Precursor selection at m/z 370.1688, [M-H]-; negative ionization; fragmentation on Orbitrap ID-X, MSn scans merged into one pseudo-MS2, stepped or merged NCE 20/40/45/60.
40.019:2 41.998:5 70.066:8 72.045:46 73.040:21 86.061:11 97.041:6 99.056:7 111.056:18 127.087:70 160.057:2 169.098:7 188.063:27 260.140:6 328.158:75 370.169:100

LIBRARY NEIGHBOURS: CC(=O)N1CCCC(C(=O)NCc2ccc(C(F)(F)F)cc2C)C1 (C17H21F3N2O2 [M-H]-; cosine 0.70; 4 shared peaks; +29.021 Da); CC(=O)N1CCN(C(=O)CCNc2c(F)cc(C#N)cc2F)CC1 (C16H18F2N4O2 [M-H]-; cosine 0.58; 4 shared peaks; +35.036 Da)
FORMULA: C19H22FN5O2
DIAGNOSTIC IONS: 41.998 = cyanate
RDBE: 11
SMILES: CC(=O)NCC(=O)NC1CCN(c2ccc(-c3cccc(F)c3)nn2)CC1
